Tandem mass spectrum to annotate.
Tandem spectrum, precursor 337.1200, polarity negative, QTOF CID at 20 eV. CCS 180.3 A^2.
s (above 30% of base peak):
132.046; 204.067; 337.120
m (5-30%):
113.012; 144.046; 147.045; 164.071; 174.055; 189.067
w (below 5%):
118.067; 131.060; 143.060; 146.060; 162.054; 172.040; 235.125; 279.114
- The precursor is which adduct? [M-H]-
- Neutral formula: C19H18N2O4
- Proposed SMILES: N#CCc1ccc(OCC(=O)NC(Cc2ccccc2)C(=O)O)cc1
- What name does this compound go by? 2-{2-[4-(cyanomethyl)phenoxy]acetamido}-3-phenylpropanoic acid
